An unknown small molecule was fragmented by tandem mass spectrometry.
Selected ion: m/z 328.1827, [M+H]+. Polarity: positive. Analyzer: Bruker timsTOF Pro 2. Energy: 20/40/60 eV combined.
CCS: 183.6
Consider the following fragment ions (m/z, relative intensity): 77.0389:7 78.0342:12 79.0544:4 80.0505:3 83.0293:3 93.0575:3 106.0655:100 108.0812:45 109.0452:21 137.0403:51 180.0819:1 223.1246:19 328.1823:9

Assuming [M+H]+, what neutral mass results? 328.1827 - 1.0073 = 327.1754 Da.
Neutral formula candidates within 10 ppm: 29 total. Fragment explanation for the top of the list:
C16H23F2N3O2 -1.3 ppm, 100%
C19H22FN3O +2.2 ppm, 100%
C17H27FNO2P -2.8 ppm, 100%
C18H27ClFNO -3.4 ppm, 100%
C16H26FN3OS -8.1 ppm, 100%
C19H22FN3O and C16H23F2N3O2 tie on the fragments. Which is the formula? C19H22FN3O (+2.2 ppm, RDBE 10).
Explaining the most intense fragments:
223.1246 C12H16FN2O+, loss of C7H7N
137.0403 C8H6FO+, loss of C11H17N3
109.0452 C7H6F+, loss of C12H17N3O; fluorobenzyl
108.0812 C7H10N+, loss of C12H13FN2O
106.0655 C7H8N+, loss of C12H15FN2O
93.0575 C6H7N+, loss of C13H16FN2O
79.0544 C6H7+, loss of C13H16FN3O
78.0342 C5H4N+, loss of C14H19FN2O
77.0389 C6H5+, loss of C13H18FN3O; phenyl
Explained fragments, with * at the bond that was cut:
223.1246 *N1CCN(C(=O)c2ccc(F)c(C)c2)CC1
137.0403 *C(=O)c1ccc(F)c(C)c1
109.0452 *c1ccc(F)c(C)c1
108.0812 *C(C)c1cccnc1
So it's Cc1cc(C(=O)N2CCN(C(C)c3cccnc3)CC2)ccc1F, which fits C19H22FN3O.
